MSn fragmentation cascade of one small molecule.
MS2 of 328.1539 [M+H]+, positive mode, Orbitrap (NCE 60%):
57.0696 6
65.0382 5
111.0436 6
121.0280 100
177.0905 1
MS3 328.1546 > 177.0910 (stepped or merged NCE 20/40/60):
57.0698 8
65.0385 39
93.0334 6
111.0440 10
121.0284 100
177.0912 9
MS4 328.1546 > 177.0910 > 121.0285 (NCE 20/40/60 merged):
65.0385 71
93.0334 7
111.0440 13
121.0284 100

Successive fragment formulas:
C19H22NO4+ -(C8H9NO2)-> C11H13O2+ -(C4H8)-> C7H5O2+
1. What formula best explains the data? C19H21NO4
2. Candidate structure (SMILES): COC(=O)c1ccccc1NC(=O)c1ccc(OCC(C)C)cc1
